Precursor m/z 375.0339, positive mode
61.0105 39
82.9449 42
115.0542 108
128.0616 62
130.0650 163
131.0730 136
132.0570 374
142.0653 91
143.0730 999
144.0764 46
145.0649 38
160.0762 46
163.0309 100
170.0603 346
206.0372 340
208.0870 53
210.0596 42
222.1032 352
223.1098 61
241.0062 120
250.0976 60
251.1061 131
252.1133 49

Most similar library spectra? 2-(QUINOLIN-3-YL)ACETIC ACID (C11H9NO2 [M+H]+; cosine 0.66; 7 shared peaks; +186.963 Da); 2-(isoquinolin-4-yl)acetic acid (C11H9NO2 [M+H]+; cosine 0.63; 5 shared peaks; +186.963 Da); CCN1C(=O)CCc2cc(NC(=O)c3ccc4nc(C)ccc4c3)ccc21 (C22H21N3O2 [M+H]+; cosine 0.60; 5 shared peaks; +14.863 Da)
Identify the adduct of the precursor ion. [M+NH4]+
Possible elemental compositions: C10H16Cl2F3NOS2 (-0.5 ppm), C12H14Cl2FNO4S (-1.1 ppm), C12H6F6NO3P (+3.2 ppm), C11H11ClF3N3OS2 (+4.6 ppm), C17H3F4N3S (+4.7 ppm); 72 CHNOPSFCl formulas within 5 ppm
Molecular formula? C12H14Cl2FNO4S
Which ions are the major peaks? 82.9449 CHCl2+
Proper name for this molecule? Florfenicol
What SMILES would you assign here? CS(=O)(=O)c1ccc(C(O)C(CF)NC(=O)C(Cl)Cl)cc1
MS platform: Orbitrap ID-X
CE: NCE 60
